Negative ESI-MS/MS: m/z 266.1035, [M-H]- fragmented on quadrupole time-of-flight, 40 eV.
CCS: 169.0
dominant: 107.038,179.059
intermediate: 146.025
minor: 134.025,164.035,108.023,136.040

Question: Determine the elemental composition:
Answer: C13H17NO5
Question: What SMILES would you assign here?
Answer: COCC(=O)Nc1cc(C(=O)O)ccc1OC(C)C
